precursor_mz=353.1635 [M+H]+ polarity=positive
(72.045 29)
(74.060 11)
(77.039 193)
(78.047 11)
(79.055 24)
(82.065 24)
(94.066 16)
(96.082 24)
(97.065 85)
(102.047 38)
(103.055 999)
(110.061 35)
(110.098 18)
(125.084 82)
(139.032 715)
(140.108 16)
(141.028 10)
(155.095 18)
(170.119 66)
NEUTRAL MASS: 352.1554
FORMULA: C18H25ClN2O3
PRECURSOR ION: C18H26ClN2O3+
FRAGMENTS: 139.032 C8H8Cl+, 103.055 C8H7+, 77.039 C6H5+
DIAGNOSTIC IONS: 77.039 = phenyl
SMILES: Clc1ccc(C(C)NC(=O)CN2CCOC3(CCOCC3)C2)cc1
INSTRUMENT: Bruker timsTOF Pro 2
COLLISION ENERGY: 60 eV
CCS: 188.9
